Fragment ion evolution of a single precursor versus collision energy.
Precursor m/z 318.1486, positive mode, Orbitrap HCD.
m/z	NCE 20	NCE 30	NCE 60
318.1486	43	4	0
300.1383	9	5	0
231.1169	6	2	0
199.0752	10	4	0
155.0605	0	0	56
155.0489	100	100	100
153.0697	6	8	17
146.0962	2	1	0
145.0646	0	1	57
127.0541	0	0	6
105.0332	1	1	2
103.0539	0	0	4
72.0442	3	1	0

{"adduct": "[M+H]+", "formula": "C21H19NO2", "smiles": "O=C(c1ccc2ccccc2c1)N1CCOC(c2ccccc2)C1"}
